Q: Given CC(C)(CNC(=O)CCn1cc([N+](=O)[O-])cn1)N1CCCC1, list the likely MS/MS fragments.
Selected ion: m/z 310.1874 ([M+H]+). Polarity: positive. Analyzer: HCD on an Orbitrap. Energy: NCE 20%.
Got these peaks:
strong (>30%): 72.081 [C4H10N+] 126.091 [C7H12NO+] 310.188 [C14H24N5O3+]
medium (5-30%): 197.165 [C11H21N2O+]
weak (<5%): 239.114 [C10H15N4O3+]
